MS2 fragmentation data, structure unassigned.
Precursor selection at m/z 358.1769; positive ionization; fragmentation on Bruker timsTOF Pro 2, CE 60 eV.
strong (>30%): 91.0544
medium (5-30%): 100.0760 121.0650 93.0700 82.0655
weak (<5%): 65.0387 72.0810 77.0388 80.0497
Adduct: [M+H]+
Formula: C19H23N3O4
Smiles: COc1ccccc1CC(=O)N1CCOC(C)C1c1nc(C2CC2)no1
Name: 1-[(2R,3S)-3-(3-cyclopropyl-1,2,4-oxadiazol-5-yl)-2-methylmorpholin-4-yl]-2-(2-methoxyphenyl)ethan-1-one
